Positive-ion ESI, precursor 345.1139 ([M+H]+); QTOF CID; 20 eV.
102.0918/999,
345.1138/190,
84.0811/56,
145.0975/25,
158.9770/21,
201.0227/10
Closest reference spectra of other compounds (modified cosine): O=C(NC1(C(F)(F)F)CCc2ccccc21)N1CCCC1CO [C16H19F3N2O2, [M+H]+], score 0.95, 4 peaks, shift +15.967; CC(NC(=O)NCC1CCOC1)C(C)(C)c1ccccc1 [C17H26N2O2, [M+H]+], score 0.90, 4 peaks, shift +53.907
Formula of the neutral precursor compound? C16H22Cl2N2O2
Main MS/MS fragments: 102.0918 C5H12NO+, 84.0811 C5H10N+
SMILES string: CCCC(NC(=O)N1CCCC1CO)c1ccc(Cl)c(Cl)c1
